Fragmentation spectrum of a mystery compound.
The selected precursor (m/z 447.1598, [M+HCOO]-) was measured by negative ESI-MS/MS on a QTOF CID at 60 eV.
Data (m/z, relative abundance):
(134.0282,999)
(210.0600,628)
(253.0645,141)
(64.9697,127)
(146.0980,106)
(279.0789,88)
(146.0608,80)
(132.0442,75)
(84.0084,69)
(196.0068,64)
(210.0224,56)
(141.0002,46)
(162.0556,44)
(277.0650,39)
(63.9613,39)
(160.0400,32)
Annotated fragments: 253.0645 C11H13N2O3S-, 210.0600 C10H12NO2S-, 146.0980 C10H12N-, 134.0282 C4H8NO2S-, 64.9697 HO2S-. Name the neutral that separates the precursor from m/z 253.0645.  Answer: C11H14O3. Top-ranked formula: C21H26N2O4S. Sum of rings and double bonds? 10. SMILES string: Cc1ccccc1CC(CO)NC(=O)c1cccc(S(=O)(=O)NCC2CC2)c1.
